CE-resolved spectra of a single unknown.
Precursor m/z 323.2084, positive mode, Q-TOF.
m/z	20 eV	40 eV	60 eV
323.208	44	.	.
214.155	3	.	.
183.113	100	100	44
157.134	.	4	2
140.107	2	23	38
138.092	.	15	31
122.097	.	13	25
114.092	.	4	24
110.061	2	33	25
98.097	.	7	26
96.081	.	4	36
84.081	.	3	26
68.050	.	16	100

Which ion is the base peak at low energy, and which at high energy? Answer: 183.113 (C9H15N2O2+) and 68.050 (C4H6N+), respectively.
Adduct: [M+H]+
Fragments: 183.113 C9H15N2O2+; 140.107 C8H14NO+; 138.092 C8H12NO+; 122.097 C8H12N+; 114.092 C6H12NO+; 110.061 C6H8NO+; 98.097 C6H12N+; 96.081 C6H10N+
Formula: C16H26N4O3
Smiles: Cc1noc(C)c1CN(C)C(=O)NCC1CN2CCCC2CO1
